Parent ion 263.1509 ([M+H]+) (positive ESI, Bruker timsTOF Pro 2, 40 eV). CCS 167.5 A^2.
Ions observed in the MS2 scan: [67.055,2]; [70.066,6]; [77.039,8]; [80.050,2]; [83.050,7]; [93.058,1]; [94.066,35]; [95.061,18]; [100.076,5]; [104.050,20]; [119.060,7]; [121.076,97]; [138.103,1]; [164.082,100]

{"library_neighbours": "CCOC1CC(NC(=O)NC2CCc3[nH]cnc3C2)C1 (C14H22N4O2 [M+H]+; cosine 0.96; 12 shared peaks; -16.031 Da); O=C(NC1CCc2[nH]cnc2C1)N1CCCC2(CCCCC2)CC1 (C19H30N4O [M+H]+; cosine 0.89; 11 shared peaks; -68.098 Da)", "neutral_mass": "262.1430", "formula": "C13H18N4O2", "smiles": "O=C(NC1CCc2[nH]cnc2C1)NC1C2COCC21"}
